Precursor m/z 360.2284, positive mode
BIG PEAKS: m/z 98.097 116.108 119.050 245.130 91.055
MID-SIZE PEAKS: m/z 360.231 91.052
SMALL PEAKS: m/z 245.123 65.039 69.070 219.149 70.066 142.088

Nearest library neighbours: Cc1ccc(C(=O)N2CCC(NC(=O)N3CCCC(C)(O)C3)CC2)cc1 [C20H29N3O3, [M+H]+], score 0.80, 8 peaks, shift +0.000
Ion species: [M+NH4]+
Possible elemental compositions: C20H26N2O3 (+0.7 ppm), C18H23FN6 (-6.6 ppm), C15H32FO5P (-7.5 ppm), C18H25F3N2O (+7.8 ppm), C15H32F2N2S2 (-8.5 ppm); 39 CHNOPSFCl formulas within 10 ppm
From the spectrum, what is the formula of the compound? C20H26N2O3
Write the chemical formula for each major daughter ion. 245.130 C14H17N2O2+, 119.050 C8H7O+, 98.097 C6H12N+, 91.055 C7H7+, 69.070 C5H9+, 65.039 C5H5+
Annotated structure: O=C(C1CCc2cccc(O)c21)N1CCC(N2CCCCC2=O)CC1
Compound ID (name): 1'-(7-hydroxy-2,3-dihydro-1H-indene-1-carbonyl)-[1,4'-bipiperidin]-2-one
Instrument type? Bruker timsTOF Pro 2
Collision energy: 20/40/60 eV combined
CCS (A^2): 189.2
